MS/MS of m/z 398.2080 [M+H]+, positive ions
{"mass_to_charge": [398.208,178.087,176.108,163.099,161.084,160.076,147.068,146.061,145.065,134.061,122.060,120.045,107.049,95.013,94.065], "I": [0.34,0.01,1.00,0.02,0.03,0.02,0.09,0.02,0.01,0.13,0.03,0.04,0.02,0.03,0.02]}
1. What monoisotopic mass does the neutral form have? 397.2002
2. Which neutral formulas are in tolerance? C22H27N3O4 (+1.4 ppm), C19H29ClFN5O (-9.4 ppm), C15H27ClF3N7 (+9.7 ppm); 71 CHNOPSFCl formulas within 10 ppm
3. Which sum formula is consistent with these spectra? C22H27N3O4
4. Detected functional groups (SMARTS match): amide; aniline nitrogen; benzene ring; piperidine; furan
5. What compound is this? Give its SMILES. CCC1CN(CC(=O)NC2CCN(C(=O)c3ccco3)CC2)c2ccccc2O1
6. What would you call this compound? 2-(2-ethyl-3,4-dihydro-2H-1,4-benzoxazin-4-yl)-N-[1-(furan-2-carbonyl)piperidin-4-yl]acetamide
7. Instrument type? Bruker timsTOF Pro 2
8. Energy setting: stepped 20/40/60 eV
9. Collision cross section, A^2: 190.2
